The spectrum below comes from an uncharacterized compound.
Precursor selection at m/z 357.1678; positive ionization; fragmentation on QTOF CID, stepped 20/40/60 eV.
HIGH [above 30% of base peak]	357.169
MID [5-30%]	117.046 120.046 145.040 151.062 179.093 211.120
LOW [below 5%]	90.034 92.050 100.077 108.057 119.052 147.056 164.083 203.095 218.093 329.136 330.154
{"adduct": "[M+H]+", "fragments": "179.093 C8H11N4O+, 145.040 C8H5N2O+, 117.046 C7H5N2+", "formula": "C17H20N6O3", "rdbe": "11", "smiles": "CCn1c(C2CC(OC)CN2C(=O)c2ccc3cncn3c2)n[nH]c1=O"}
